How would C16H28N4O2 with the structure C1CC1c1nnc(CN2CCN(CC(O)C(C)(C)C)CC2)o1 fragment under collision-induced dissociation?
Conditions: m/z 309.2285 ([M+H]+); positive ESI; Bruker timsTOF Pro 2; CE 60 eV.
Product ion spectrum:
70.0665:8; 82.0665:5; 83.0619:18; 86.0613:13; 97.0773:28; 98.0852:100; 100.0768:18; 111.0926:6; 113.1083:9; 124.1007:12; 143.1189:15; 199.1814:5
CCS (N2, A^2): 178.5
